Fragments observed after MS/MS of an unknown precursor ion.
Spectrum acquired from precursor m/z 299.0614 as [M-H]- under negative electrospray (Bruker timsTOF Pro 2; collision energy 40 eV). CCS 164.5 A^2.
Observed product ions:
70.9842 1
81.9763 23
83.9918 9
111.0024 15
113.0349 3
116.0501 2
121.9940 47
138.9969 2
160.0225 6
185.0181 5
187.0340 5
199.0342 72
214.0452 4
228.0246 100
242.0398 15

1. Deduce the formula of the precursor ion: C14H11N4O2S-
2. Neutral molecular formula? C14H12N4O2S
3. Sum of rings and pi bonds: 11
4. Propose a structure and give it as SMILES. CNC(=O)Cn1cnc2c(-c3ccccc3)nsc2c1=O
